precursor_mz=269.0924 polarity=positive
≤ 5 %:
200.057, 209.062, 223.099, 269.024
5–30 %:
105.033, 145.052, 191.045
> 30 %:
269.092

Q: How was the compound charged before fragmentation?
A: [M+H]+
Q: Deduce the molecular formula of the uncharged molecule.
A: C15H12N2O3
Q: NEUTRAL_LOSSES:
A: C6H6 (benzene) to 191.045
Q: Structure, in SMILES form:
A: O=C(C=CNc1cccc([N+](=O)[O-])c1)c1ccccc1
Q: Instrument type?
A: Orbitrap ID-X
Q: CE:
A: NCE 20%
